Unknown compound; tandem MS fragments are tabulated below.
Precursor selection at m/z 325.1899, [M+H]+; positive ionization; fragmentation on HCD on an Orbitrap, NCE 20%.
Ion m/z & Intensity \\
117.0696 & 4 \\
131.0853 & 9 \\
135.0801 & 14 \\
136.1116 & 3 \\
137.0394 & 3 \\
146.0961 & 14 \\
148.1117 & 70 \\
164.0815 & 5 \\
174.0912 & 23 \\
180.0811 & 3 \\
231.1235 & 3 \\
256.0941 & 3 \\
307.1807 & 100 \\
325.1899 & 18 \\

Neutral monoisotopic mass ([M+H]+): 325.1899 - 1.0073 = 324.1826 Da
Q: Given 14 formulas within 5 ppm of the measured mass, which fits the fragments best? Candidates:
C15H25ClN6 -0.9 ppm, 57%
C13H21FN8O +1.2 ppm, 59%
C10H22F2N8O2 -2.3 ppm, 51%
C20H24N2O2 -3.6 ppm, 94%
C11H26FN6O2P -3.9 ppm, 51%
Selected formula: C20H24N2O2 (error -3.6 ppm, RDBE 10).
Annotated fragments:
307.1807 C20H23N2O+, loss of water (H2O)
174.0912 C11H12NO+, loss of C9H13NO
148.1117 C10H14N+, loss of C10H11NO2
146.0961 C10H12N+, loss of C10H13NO2
135.0801 C9H11O+, loss of C11H14N2O
131.0853 C10H11+, loss of C10H14N2O2
117.0696 C9H9+, loss of C11H16N2O2
Substructures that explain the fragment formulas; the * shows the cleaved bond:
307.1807 *C(C)c1ccc(CNC(=O)N2CCC(c3ccccc3)C2)cc1
174.0912 *C(=O)N1CCC(c2ccccc2)C1
148.1117 *N1CCC(c2ccccc2)C1
146.0961 *N1CCC(c2ccccc2)C1
These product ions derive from OC(C)c1ccc(CNC(=O)N2CCC(c3ccccc3)C2)cc1, molecular formula C20H24N2O2.
